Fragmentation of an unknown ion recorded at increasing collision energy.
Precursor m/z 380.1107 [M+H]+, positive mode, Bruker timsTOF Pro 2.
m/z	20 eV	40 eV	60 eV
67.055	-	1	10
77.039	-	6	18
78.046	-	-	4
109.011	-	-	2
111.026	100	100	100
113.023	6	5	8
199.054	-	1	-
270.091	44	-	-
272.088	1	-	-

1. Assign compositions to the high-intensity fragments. 270.091 C11H16N3O3S+; 111.026 C6H7S+; 77.039 C6H5+
2. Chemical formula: C17H21N3O3S2
3. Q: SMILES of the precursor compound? CC(c1cccs1)N(C)CC(=O)N1CCc2cc(S(N)(=O)=O)ccc21
